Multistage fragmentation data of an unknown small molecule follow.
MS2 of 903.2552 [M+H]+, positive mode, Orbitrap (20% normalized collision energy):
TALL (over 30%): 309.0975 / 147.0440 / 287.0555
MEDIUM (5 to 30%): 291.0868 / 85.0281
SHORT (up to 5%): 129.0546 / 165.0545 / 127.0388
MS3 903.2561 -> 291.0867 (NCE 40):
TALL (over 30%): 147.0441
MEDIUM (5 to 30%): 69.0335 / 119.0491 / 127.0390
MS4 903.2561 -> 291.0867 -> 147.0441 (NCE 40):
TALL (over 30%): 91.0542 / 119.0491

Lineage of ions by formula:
C42H47O22+ -(C27H32O16)-> C15H15O6+ -(C6H8O4)-> C9H7O2+
1. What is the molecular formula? C42H46O22
2. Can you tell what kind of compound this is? Flavonoids / Flavonoid glycosides
3. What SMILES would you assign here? CC1OC(OC2C(Oc3c(-c4ccc(O)cc4)oc4cc(OC5OC(CO)C(O)C(O)C5OC(=O)C=Cc5ccc(O)cc5)cc(O)c4c3=O)OC(CO)C(O)C2O)C(O)C(O)C1O
